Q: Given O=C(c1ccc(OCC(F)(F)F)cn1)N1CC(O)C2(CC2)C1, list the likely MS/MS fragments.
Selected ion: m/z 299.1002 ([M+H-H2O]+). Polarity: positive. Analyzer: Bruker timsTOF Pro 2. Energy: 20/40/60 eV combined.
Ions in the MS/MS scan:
abundant: m/z 176.032, 204.027, 299.100
less abundant: m/z 76.018, 93.021, 94.065, 156.026
low abundance: m/z 96.024, 101.019, 194.039, 281.093
